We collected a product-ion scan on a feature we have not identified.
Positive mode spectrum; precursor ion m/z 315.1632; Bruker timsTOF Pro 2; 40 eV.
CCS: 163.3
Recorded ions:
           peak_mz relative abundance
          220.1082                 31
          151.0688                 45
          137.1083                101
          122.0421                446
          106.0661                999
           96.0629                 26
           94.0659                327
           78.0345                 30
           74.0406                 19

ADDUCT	[M+H]+
FRAGMENTS	220.1082 C11H14N3O2+; 151.0688 C5H9F2N2O+; 122.0421 C4H6F2NO+; 106.0661 C4H9FNO+
FORMULA	C14H20F2N4O2
GROUPS	amide; urea; pyridine
SMILES	CN(CCc1ccccn1)C(=O)CNC(=O)N(C)CC(F)F
